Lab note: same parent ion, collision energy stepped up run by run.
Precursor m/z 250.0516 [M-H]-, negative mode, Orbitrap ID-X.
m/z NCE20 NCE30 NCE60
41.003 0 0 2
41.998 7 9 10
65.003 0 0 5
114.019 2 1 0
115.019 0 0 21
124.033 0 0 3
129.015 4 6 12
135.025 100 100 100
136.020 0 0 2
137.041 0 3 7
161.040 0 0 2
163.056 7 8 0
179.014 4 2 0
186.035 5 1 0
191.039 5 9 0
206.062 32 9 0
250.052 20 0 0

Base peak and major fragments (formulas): 206.062 C11H9FNO2-; 135.025 C8H4FO-; 115.019 C8H3O-; 41.998 CNO-. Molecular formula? C12H10FNO4. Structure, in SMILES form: c12ccc(F)cc1cc(C(=O)NC(C)C(=O)O)o2.
